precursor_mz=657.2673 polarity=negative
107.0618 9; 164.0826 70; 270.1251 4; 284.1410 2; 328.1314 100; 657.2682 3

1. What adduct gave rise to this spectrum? [2M-H]-
2. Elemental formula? C17H19N3O4
3. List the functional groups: carboxylic acid; amide; benzene ring; pyrimidine
4. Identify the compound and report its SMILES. Cc1ncc(C(=O)N(C)Cc2ccc(OCC(=O)O)cc2)c(C)n1
5. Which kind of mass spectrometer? Bruker timsTOF Pro 2
6. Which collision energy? stepped 20/40/60 eV
7. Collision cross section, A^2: 252.5
